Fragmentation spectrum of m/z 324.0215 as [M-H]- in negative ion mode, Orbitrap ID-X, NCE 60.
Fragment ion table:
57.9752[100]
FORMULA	C13H12ClN3O3S
CLASS	Diazines / Pyrimidines and pyrimidine derivatives
SMILES	O=c1cc(-c2cc(Cl)ccc2OC)n(CC(N)=O)c(=S)[nH]1
